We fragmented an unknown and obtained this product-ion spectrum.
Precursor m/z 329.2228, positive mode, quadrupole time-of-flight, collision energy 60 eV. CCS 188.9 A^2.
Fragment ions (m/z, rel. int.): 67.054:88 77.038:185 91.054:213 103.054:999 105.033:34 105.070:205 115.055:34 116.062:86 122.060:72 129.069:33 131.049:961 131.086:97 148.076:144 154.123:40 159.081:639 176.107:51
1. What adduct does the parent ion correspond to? [M+H]+
2. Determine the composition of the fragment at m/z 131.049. C9H7O+
3. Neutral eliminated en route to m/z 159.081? C9H18N2O
4. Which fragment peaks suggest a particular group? 91.054 = benzyl/tropylium; 77.038 = phenyl
5. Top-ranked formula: C20H28N2O2
6. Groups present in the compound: amide; alcohol; tertiary amine; benzene ring; pyrrolidine
7. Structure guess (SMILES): O=C(NC1CCCC1N1CCC(O)C1)c1cccc(C2CCC2)c1
